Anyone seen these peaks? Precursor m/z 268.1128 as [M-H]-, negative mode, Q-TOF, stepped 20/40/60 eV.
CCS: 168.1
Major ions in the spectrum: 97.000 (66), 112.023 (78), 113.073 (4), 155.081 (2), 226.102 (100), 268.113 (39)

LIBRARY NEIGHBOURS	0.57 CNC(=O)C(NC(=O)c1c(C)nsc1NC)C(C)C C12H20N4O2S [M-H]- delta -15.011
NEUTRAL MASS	269.1198
FORMULA	C12H19N3O2S
SMILES	CCc1csc(C(C)NC(=O)C(C)NC(C)=O)n1
